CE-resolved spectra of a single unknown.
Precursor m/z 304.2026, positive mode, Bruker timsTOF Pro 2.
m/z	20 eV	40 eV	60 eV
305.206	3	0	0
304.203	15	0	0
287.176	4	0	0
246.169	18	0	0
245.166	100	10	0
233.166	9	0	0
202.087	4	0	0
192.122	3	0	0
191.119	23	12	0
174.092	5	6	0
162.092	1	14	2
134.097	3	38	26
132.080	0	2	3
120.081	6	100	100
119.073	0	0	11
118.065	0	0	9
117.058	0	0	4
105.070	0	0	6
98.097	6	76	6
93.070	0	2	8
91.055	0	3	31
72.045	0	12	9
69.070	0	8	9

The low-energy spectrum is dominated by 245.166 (C15H21N2O+), the high-energy spectrum by 120.081 (C8H10N+).
adduct: [M+H]+
fragments: 245.166 C15H21N2O+; 191.119 C11H15N2O+; 162.092 C10H12NO+; 134.097 C9H12N+; 120.081 C8H10N+; 119.073 C8H9N+; 98.097 C6H12N+; 91.055 C7H7+
formula: C17H25N3O2
smiles: Cc1cccc(N(CCC(N)=O)CC(=O)NCC2CCC2)c1
name: 3-({[(cyclobutylmethyl)carbamoyl]methyl}(3-methylphenyl)amino)propanamide
